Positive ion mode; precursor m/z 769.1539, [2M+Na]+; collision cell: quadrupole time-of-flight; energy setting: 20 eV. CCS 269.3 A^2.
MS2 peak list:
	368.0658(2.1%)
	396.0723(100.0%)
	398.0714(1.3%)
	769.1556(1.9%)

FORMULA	C14H14F3N5O2S
